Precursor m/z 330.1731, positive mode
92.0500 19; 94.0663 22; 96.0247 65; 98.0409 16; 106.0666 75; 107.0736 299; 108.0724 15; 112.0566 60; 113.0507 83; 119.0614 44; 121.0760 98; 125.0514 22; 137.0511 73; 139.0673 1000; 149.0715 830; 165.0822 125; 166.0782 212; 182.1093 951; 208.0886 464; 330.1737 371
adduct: [M+H]+
formula: C17H20FN5O
precursor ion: C17H21FN5O+
fragments: 208.0886 C10H11FN3O+, 182.1093 C9H13FN3+, 166.0782 C8H9FN3+, 149.0715 C8H9N2O+, 139.0673 C7H8FN2+
smiles: Cc1cnccc1CNC(=O)N1CCN(c2ncccc2F)CC1
instrument: Bruker timsTOF Pro 2
collision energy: stepped 20/40/60 eV
ccs: 186.0
